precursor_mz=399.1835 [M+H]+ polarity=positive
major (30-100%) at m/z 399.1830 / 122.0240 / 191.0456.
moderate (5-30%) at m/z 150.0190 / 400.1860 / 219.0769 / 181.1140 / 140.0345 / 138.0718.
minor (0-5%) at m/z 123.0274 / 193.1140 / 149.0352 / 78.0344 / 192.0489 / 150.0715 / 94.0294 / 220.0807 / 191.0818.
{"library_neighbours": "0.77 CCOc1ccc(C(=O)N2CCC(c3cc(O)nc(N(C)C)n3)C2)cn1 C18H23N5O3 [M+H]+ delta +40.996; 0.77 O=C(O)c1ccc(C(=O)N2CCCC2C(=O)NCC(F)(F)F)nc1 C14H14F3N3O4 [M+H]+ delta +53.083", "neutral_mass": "398.1754", "candidate_formulas": "C21H23FN4O3 (+2.0 ppm), C17H28F2O8 (+2.5 ppm), C16H32ClN2O5P (+6.2 ppm), C14H28F2N6OS2 (+7.1 ppm), C18H24F6N2O (-7.7 ppm); 106 CHNOPSFCl formulas within 10 ppm", "formula": "C21H23FN4O3", "smiles": "O=C(O)c1ccc(C(=O)NC2(CN3CCN(c4ccc(F)cc4)CC3)CC2)nc1", "name": "6-[(1-{[4-(4-fluorophenyl)piperazin-1-yl]methyl}cyclopropyl)carbamoyl]pyridine-3-carboxylic acid", "instrument": "Bruker timsTOF Pro 2", "collision_energy": "20/40/60 eV combined", "ccs": "203.3"}
